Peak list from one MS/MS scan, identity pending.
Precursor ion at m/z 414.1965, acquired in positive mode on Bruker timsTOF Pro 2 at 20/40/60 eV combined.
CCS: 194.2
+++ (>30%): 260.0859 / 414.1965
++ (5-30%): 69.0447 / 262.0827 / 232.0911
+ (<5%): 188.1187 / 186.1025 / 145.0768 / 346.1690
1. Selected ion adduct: [M+H]+
2. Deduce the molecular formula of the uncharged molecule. C21H27N5O2S
3. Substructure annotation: amide, thioether, benzene ring, piperazine
4. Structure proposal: Cc1ccc(C)c(-n2c(C)nnc2SCC(=O)N2CCN(C(=O)C3CC3)CC2)c1
